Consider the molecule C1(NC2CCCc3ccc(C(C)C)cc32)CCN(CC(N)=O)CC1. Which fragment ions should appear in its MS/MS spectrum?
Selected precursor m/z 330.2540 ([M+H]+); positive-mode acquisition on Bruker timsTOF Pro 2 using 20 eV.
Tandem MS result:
dominant (30-100%) | 158.129 [C7H16N3O+], 173.133 [C13H17+]
intermediate (5-30%) | 131.086 [C10H11+], 141.103 [C7H13N2O+]
minor (0-5%) | 330.255 [C20H32N3O+]
